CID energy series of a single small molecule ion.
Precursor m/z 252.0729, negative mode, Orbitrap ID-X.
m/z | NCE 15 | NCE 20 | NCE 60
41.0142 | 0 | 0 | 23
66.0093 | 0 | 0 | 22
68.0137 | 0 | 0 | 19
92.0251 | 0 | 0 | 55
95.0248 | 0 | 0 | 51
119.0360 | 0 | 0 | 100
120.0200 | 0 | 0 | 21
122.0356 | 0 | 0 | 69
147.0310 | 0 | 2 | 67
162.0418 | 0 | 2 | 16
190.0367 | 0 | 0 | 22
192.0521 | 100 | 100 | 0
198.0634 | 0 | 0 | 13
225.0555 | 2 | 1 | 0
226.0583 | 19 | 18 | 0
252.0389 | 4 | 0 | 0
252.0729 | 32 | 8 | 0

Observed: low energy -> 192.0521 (C7H6N5O2-) base peak; high energy -> 119.0360 (C5H3N4-) base peak.
1. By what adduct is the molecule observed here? [M-H]-
2. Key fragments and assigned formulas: 192.0521 C7H6N5O2-; 190.0367 C7H4N5O2-; 162.0418 C6H4N5O-; 147.0310 C6H3N4O-; 119.0360 C5H3N4-
3. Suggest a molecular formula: C9H11N5O4
4. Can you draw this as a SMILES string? Nc1nc(=O)c2nc(C(O)C(O)CO)cnc2[nH]1
5. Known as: neopterin
